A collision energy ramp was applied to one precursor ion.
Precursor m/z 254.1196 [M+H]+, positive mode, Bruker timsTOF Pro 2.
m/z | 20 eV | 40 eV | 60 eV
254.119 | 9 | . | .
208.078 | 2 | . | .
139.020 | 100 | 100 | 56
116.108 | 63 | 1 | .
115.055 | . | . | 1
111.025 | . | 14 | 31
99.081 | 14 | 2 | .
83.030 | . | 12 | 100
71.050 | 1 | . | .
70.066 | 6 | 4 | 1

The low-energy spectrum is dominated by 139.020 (C7H4FO2+), the high-energy spectrum by 83.030 (C5H4F+).
1. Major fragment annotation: 139.020 C7H4FO2+, 116.108 C6H14NO+, 111.025 C6H4FO+, 99.081 C6H11O+, 83.030 C5H4F+
2. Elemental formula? C13H16FNO3
3. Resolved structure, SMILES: CCOC1CC(NC(=O)c2ccc(F)cc2O)C1
